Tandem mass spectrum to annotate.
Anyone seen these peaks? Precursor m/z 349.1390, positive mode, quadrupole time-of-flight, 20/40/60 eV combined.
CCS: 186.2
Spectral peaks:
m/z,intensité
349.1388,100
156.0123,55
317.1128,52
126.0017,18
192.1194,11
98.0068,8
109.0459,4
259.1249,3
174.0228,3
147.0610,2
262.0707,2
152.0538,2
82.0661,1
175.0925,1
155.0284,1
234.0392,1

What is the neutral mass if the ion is [M+H]+? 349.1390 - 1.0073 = 348.1317 Da.
Of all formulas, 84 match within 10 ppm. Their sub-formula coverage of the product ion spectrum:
C15H22F2N2O3S -0.6 ppm, 100%
C13H16F4N6O -1.3 ppm, 100%
C18H21FN2O2S +2.7 ppm, 100%
Candidates C18H21FN2O2S and C13H16F4N6O share identical fragment coverage; final call C18H21FN2O2S (+2.7 ppm, RDBE 9).
Diagnostic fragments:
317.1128 C17H18FN2OS+, loss of methanol (CH4O)
192.1194 C12H15FN+, loss of C6H7NO2S
156.0123 C6H6NO2S+, loss of C12H16FN
109.0459 C7H6F+, loss of C11H16N2O2S; fluorobenzyl
Annotated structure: 4-[(4-fluorophenyl)methyl]-1-[2-(methoxymethyl)-1,3-thiazole-4-carbonyl]piperidine (C18H21FN2O2S), COCc1nc(C(=O)N2CCC(Cc3ccc(F)cc3)CC2)cs1
